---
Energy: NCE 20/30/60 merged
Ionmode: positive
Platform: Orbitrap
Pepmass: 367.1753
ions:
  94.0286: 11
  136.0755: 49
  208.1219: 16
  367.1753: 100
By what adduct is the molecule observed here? [M+Na]+
Chemical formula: C18H24N4O3
Please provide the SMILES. c1cc(C(=O)N2CCC3CCC32c2nnc(COC)o2)n(CCC)c1
